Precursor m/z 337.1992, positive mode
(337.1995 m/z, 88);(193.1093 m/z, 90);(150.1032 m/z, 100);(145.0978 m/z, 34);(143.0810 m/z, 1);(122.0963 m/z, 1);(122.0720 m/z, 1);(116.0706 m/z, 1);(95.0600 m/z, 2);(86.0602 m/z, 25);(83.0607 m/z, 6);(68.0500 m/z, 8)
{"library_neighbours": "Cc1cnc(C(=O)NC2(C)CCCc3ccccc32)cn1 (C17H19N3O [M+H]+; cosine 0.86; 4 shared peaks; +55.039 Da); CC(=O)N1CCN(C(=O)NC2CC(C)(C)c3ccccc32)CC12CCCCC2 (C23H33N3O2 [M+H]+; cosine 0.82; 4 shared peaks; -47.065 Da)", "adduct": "[M+H]+", "neutral_mass": "336.1910", "formula": "C15H24N6O3", "fragments": "193.1093 C9H13N4O+, 150.1032 C8H12N3+, 145.0978 C6H13N2O2+", "smiles": "CCc1nc2n(n1)CCCC2NC(=O)N1CCOC(C(=O)NC)C1", "instrument": "Bruker timsTOF Pro 2", "collision_energy": "20/40/60 eV combined", "ccs": "175.9"}
